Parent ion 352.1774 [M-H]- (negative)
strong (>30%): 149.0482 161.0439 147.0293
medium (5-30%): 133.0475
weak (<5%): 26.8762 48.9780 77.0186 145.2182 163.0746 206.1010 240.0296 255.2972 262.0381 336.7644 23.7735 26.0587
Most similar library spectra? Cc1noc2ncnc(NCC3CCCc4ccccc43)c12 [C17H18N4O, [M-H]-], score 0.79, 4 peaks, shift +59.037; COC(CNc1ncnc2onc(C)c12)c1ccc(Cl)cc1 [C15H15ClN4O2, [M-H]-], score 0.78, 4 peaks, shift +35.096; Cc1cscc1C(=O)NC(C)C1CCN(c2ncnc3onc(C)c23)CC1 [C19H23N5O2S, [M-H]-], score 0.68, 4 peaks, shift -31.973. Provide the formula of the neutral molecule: C19H23N5O2. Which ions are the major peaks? 149.0482 C6H5N4O-; 147.0293 C6H3N4O-. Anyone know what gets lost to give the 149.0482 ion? C13H17NO. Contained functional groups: tertiary amine; benzene ring; morpholine; pyrimidine. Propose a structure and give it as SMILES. Cc1noc2ncnc(NCC(c3cccc(C)c3)N3CCOCC3)c12. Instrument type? Bruker timsTOF Pro 2. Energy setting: 40 eV. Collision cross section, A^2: 195.4.
